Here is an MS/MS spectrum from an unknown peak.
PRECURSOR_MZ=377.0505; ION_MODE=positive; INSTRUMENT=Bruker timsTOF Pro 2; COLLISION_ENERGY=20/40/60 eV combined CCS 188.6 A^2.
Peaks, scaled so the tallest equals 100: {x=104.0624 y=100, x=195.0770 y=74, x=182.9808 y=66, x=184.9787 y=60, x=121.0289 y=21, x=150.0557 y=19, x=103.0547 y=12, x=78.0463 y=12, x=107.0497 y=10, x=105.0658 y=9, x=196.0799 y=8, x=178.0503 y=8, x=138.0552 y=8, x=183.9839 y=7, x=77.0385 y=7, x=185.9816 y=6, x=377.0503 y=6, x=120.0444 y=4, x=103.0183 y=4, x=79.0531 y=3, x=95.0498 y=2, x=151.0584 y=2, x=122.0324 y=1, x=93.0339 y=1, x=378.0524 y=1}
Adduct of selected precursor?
[M+H]+
What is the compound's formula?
C17H17BrN2O3
Substance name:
N-[1-(4-bromophenyl)ethyl]-4-(carbamoylmethoxy)benzamide
Best-matching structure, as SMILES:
CC(NC(=O)c1ccc(OCC(N)=O)cc1)c1ccc(Br)cc1
